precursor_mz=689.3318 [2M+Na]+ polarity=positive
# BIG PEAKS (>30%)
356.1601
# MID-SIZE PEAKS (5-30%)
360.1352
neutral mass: 333.1702
formula: C18H19N7
precursor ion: C36H38N14Na+
smiles: Cn1ncc2c(NC3CCCN(c4ccccc4C#N)C3)ncnc21
instrument: Bruker timsTOF Pro 2
collision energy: stepped 20/40/60 eV
ccs: 252.7
